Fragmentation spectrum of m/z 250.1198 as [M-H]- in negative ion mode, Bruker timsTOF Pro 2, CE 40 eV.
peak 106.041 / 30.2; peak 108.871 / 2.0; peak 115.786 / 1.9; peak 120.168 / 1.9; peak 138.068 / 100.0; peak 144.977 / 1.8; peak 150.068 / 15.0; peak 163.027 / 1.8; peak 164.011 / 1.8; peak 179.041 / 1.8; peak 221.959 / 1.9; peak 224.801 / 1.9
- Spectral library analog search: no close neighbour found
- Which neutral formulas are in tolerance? C12H17N3O3 (+0.3 ppm), C10H19F2N3S (+1.2 ppm), C9H18FN3O4 (-4.2 ppm), C12H20ClF2N (+7.3 ppm); 8 CHNOPSFCl formulas within 10 ppm
- Anyone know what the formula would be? C12H17N3O3
- Assign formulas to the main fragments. 150.068 C7H8N3O-; 138.068 C6H8N3O-; 106.041 C5H4N3-
- Predicted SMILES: COc1cc(C)nc(N2CC(C)C(C(=O)O)C2)n1
